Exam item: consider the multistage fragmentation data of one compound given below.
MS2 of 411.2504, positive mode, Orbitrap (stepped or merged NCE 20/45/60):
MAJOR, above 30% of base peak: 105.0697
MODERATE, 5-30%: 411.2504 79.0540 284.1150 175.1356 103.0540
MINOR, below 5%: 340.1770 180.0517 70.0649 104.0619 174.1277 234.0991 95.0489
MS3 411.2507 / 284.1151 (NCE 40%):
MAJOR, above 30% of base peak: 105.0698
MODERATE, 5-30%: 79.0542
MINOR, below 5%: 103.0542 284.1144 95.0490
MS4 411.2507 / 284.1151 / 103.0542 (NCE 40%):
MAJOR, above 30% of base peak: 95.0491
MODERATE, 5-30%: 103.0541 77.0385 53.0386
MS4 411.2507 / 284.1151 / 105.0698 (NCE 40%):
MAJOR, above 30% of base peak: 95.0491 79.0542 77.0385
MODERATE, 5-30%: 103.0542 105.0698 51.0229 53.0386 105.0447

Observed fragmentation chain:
C22H31N6O2+, minus C8H17N gives C14H14N5O2+, minus C6H7N5O2 gives C8H7+
C22H31N6O2+, minus C8H17N gives C14H14N5O2+, minus C6H5N5O2 gives C8H9+
adduct: [M+H]+
formula: C22H30N6O2
smiles: CCCCOc1nc(N)c2c(n1)N(Cc1cccc(CN3CCCC3)c1)CC(=O)N2
name: Vesatolimod
